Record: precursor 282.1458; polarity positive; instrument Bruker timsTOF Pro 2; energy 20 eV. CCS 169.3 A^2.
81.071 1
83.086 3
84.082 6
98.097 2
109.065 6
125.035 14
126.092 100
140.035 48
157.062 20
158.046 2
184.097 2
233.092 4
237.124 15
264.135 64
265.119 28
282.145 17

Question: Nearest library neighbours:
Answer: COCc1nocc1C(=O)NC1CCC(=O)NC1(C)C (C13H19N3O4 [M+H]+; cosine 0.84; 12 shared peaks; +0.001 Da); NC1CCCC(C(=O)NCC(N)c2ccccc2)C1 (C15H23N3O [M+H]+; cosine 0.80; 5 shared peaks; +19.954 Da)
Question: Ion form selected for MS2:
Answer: [M+H]+
Question: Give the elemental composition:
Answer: C13H19N3O4
Question: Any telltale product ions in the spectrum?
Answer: 84.082 = tetrahydropyridinium (piperidine type)
Question: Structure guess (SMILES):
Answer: COCc1nc(C(=O)NC2CCC(=O)NC2(C)C)co1
